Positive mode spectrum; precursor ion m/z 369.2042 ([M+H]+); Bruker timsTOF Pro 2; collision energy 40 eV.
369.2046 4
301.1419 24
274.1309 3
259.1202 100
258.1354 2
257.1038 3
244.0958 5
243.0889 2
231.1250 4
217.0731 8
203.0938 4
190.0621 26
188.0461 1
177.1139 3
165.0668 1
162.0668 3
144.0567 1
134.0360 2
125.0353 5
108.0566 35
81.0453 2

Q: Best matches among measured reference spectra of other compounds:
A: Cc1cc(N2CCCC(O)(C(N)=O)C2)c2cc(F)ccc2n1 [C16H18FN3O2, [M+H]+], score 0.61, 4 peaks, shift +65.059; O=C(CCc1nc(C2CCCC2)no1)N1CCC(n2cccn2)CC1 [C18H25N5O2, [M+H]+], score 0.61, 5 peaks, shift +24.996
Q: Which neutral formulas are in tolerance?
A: C16H33FN2O2S2 (+0.5 ppm), C19H24N6O2 (+2.3 ppm), C16H28ClF3N4 (+4.0 ppm), C17H34Cl2N2O2 (-7.6 ppm), C24H24N4 (-8.6 ppm); 53 CHNOPSFCl formulas within 10 ppm
Q: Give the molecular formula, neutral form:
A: C19H24N6O2
Q: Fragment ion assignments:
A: 301.1419 C14H17N6O2+; 231.1250 C12H15N4O+; 203.0938 C10H11N4O+; 125.0353 C5H5N2O2+; 108.0566 C5H6N3+
Q: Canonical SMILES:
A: CC(C)c1nnc2ccc(NC(=O)CCc3nc(C4CCCC4)no3)cn12
